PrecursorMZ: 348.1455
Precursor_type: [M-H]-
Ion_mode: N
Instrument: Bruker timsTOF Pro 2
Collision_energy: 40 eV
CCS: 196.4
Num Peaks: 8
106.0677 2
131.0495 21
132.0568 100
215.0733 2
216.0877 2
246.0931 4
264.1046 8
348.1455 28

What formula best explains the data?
C19H19N5O2
In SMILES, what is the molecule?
Cc1nc2cc(C(=O)Nc3cc(C(=O)NC4CC4)ccc3C)cnc2[nH]1
